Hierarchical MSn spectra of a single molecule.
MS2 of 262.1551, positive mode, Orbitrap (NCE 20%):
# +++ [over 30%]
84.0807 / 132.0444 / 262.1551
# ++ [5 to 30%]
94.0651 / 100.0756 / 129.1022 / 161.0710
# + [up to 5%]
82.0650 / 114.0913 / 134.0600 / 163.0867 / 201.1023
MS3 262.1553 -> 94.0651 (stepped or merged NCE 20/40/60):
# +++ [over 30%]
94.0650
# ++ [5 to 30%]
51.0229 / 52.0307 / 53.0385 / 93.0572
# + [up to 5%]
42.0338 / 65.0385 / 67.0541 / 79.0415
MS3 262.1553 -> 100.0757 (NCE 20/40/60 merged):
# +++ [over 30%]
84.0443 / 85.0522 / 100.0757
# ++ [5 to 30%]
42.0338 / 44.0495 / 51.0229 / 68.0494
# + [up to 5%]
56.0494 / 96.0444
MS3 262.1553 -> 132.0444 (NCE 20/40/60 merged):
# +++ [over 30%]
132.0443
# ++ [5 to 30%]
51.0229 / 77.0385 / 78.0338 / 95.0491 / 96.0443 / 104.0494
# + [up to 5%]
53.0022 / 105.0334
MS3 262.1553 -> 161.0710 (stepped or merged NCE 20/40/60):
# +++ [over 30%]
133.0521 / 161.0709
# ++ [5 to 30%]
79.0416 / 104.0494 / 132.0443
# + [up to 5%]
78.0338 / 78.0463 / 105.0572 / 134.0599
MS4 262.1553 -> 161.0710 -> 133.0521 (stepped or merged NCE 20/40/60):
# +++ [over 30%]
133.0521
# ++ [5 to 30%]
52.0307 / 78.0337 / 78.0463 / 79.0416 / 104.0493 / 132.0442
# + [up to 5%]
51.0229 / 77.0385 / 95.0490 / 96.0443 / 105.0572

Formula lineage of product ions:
C14H20N3O2+ -(C8H12N2O2)-> C6H8N+
C14H20N3O2+ -(C9H10N2O)-> C5H10NO+
C14H20N3O2+ -(C6H14N2O)-> C8H6NO+
C14H20N3O2+ -(C5H11NO)-> C9H9N2O+ -(CH2N)-> C8H7NO+
ADDUCT: [M+H]+
FORMULA: C14H19N3O2
SMILES: CN1CCC(O)(CNCc2cc3cnccc3o2)C1
